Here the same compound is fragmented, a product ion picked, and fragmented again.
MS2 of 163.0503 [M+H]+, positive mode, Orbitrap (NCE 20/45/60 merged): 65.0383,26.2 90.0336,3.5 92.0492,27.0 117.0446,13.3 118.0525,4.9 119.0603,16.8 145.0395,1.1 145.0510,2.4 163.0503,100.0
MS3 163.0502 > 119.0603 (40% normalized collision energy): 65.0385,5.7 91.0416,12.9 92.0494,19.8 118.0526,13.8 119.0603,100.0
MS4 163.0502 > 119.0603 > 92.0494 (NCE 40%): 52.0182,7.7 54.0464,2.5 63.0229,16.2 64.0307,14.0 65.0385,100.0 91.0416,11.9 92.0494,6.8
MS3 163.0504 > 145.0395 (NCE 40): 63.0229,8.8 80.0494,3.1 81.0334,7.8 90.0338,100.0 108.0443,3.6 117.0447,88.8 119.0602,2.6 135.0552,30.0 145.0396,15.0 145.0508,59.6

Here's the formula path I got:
C8H7N2O2+ -(CO2)-> C7H7N2+ -(CHN)-> C6H6N+
C8H7N2O2+ -(H2O)-> C8H5N2O+
Formula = C8H6N2O2
Smiles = O=C(O)c1ccc2nc[nH]c2c1
